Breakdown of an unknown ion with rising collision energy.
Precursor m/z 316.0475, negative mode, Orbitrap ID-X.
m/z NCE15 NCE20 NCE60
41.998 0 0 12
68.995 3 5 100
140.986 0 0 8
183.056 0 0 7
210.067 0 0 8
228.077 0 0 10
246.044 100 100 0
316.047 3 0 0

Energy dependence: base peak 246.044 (C12H9ClN3O-) at low CE -> 68.995 (CF3-) at high CE.
1. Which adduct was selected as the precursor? [M-H]-
2. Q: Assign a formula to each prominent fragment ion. 246.044 C12H9ClN3O-, 68.995 CF3-
3. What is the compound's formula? C13H11ClF3N3O
4. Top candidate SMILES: OC(CNc1ncc(Cl)cn1)(c1ccccc1)C(F)(F)F
